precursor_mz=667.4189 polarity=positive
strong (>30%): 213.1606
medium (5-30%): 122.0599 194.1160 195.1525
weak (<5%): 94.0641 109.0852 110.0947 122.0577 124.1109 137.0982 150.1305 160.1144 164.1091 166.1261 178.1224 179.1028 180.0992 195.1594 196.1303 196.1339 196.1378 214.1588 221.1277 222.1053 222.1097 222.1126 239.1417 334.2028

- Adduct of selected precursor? [2M+H]+
- Suggest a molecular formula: C18H27N3O3
- Annotate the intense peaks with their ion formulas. 213.1606 C11H21N2O2+, 196.1339 C11H18NO2+, 194.1160 C11H16NO2+, 122.0599 C7H8NO+, 94.0641 C6H8N+
- Which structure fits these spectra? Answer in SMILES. Cc1cc(C)c(C(=O)N2CCC(CC3OCCC3C(N)=O)CC2)[nH]1
- Which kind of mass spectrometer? Bruker timsTOF Pro 2
- CE: 60 eV
- Collision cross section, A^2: 254.5
